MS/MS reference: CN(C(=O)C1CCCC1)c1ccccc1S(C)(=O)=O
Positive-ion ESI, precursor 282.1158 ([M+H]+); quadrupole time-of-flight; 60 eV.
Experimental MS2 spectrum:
    (69.070,5.1) "C5H9+"
    (77.039,8.8) "C6H5+"
    (80.050,4.9) "C5H6N+"
    (92.050,17.2) "C6H6N+"
    (106.066,100.0) "C7H8N+"
    (108.045,8.9) "C6H6NO+"
    (156.012,6.4)
    (171.035,19.0) "C7H9NO2S+"
Collision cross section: 158.2
